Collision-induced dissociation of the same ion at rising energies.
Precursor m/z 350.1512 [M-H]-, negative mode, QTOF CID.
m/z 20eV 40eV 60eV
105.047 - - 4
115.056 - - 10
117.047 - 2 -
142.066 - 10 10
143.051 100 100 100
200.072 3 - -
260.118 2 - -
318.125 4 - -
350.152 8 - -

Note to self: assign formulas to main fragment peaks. 143.051 C10H7O-; 115.056 C9H7-. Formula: C20H21N3O3. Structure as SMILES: C1C(OC)CC(c2ncc[nH]2)N1C(=O)COc1ccc2ccccc2c1.
